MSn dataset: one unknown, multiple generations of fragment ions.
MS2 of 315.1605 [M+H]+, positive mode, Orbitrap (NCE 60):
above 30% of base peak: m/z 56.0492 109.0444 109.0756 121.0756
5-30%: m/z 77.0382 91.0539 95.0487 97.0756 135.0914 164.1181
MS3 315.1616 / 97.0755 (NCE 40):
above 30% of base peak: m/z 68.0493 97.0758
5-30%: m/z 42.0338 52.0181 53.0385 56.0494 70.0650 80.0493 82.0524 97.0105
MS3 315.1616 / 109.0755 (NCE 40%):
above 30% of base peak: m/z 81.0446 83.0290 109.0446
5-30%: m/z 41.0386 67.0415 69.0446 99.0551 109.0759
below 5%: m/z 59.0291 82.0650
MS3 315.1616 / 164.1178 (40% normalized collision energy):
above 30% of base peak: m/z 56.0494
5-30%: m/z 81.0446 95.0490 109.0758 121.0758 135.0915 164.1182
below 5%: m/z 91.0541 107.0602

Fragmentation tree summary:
C17H20FN4O+, minus C12H11FN2O gives C5H9N2+
C17H20FN4O+, minus C11H11FN2O gives C6H9N2+
C17H20FN4O+, minus C8H6FNO gives C9H14N3+
1. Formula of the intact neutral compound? C17H19FN4O
2. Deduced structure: C1(c2cc3n(n2)CCN(C(=O)NCc2ccc(F)cc2)C3)CC1
